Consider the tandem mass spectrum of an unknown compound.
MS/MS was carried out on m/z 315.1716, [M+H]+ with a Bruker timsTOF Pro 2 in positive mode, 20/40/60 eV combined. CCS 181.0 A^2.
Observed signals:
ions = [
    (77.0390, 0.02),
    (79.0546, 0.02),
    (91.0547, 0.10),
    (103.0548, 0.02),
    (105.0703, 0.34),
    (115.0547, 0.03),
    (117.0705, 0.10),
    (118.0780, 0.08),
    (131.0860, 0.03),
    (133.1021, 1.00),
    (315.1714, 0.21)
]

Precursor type [M+H]+; M(neutral) = 315.1716 - 1.0073 = 314.1643 Da.
There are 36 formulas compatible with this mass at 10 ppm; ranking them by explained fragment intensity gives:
C16H19FN6 -3.8 ppm, 100%
C18H22N2O3 +4.1 ppm, 100%
C18H22F4 -4.6 ppm, 100%
C23H22O -8.7 ppm, 100%
Coverage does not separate C18H22N2O3 from C18H22F4; the formula is C18H22N2O3 (+4.1 ppm, RDBE 9).
The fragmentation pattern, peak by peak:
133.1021 C10H13+, loss of C8H10N2O3
118.0780 C9H10+, loss of C9H13N2O3
117.0705 C9H9+, loss of C9H14N2O3
105.0703 C8H9+, loss of C10H14N2O3
91.0547 C7H7+, loss of C11H16N2O3; benzyl/tropylium
Product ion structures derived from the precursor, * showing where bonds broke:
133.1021 *Cc1ccc(C(C)C)cc1
118.0780 *c1ccc(C(C)C)cc1
117.0705 *c1ccc(C(C)C)cc1
91.0547 *Cc1ccc(*)cc1
Compound: 5-(oxolan-2-yl)-N-{[4-(propan-2-yl)phenyl]methyl}-1,3-oxazole-4-carboxamide. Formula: C18H22N2O3. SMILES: CC(C)c1ccc(CNC(=O)c2ncoc2C2CCCO2)cc1.
